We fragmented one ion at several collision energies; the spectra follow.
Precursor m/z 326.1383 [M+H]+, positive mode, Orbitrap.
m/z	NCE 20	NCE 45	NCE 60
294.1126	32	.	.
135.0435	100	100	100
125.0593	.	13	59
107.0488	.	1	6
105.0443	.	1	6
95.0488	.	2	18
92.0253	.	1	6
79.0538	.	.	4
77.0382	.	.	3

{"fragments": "294.1126 C18H16NO3+; 135.0435 C8H7O2+; 95.0488 C6H7O+", "formula": "C19H19NO4", "name": "N-[2-(1-benzofuran-2-yl)-2-methoxyethyl]-3-methoxybenzamide", "smiles": "COc1cccc(C(=O)NCC(OC)c2cc3ccccc3o2)c1"}
